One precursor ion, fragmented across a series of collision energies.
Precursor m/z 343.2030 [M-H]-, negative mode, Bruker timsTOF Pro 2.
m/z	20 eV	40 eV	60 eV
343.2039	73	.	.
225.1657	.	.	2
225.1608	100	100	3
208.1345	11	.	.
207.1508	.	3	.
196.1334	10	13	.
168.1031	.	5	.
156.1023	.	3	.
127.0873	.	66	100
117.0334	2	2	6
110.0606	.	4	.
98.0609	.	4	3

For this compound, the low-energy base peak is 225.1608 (C12H21N2O2-) and the high-energy base peak is 127.0873 (C6H11N2O-).
1. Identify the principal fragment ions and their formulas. 225.1608 C12H21N2O2-, 208.1345 C12H18NO2-, 196.1334 C11H18NO2-, 127.0873 C6H11N2O-
2. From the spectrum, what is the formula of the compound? C20H28N2O3
3. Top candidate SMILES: O=C(NCC1CCCC1O)C1CCCN(C(=O)Cc2ccccc2)C1
4. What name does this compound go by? N-[(2-hydroxycyclopentyl)methyl]-1-(2-phenylacetyl)piperidine-3-carboxamide
